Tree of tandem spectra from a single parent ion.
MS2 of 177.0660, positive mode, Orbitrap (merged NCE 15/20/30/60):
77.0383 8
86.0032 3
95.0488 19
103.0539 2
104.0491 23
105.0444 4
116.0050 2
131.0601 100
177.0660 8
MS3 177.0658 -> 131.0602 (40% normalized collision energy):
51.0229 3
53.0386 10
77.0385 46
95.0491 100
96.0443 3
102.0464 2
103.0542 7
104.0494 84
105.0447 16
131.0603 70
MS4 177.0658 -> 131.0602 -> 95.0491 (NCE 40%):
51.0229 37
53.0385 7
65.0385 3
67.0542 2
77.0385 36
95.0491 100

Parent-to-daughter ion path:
C9H9N2O2+ -(CH2O2)-> C8H7N2+
- Note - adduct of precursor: [M+H]+
- Molecular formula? C9H8N2O2
- Structure, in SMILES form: O=C(O)Cc1[nH]nc2ccccc12
- Proper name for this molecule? 2-(1H-indazol-3-yl)acetic acid
